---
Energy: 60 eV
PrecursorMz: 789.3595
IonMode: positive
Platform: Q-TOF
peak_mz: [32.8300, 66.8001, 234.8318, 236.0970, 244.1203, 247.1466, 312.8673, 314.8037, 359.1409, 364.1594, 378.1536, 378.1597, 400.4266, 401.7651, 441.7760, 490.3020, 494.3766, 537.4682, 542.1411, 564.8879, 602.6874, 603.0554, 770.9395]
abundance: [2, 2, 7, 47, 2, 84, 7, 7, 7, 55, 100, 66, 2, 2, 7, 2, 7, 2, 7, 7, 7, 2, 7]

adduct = [2M+H]+
formula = C20H22N6O3
rdbe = 13
name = 4-({4-methoxy-4-[3-(pyrazin-2-yl)-1,2,4-oxadiazol-5-yl]piperidin-1-yl}methyl)benzamide
smiles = COC1(c2nc(-c3cnccn3)no2)CCN(Cc2ccc(C(N)=O)cc2)CC1
